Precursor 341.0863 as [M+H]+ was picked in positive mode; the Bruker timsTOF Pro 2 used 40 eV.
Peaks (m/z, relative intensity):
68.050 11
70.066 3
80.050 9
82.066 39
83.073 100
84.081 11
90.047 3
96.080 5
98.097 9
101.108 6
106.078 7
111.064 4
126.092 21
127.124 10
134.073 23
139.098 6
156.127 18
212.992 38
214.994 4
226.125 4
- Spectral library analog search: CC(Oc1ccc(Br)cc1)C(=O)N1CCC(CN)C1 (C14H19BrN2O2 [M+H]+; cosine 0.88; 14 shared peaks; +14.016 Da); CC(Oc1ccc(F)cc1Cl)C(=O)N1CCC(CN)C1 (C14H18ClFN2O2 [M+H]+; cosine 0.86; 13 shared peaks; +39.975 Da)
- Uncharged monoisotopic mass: 340.0786
- Molecular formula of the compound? C15H21BrN2O2
- Please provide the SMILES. Cc1ccc(OC(C)C(=O)N2CCC(CN)C2)c(Br)c1
